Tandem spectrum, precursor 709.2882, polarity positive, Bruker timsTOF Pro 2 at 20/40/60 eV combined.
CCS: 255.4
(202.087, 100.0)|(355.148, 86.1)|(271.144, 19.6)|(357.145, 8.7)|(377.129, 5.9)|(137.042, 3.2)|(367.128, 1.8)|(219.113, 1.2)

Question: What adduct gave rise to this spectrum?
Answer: [2M+H]+
Question: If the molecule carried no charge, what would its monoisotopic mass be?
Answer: 354.1402
Question: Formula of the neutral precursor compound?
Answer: C20H22N2O2S
Question: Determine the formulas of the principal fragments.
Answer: 271.144 C16H19N2O2+; 202.087 C12H12NO2+; 137.042 C8H9S+
Question: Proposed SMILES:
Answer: C1CCN(C(=O)c2ccc(CN3CCCC3=O)cc2)C1c1cccs1
